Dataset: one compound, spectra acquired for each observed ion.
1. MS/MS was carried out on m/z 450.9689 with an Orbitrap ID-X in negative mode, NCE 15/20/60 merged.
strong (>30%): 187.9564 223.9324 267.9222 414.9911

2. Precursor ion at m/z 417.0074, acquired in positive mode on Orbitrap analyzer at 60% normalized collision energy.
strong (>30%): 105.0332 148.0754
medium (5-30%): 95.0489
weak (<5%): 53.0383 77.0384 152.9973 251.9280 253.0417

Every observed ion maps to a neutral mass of 415.9995 from 450.9689 as [M+Cl]-; 416.0001 from 417.0074 as [M+H]+.
FORMULA: C16H14Cl2N2O5S
FRAGMENTS: from the [M+H]+ precursor, 148.0754 C9H10NO+; 105.0332 C7H5O+; 77.0384 C6H5+
CLASS: Benzene and substituted derivatives / Benzoic acids and derivatives
SMILES: NS(=O)(=O)c1cc(C(=O)OCCNC(=O)c2ccccc2)c(Cl)cc1Cl
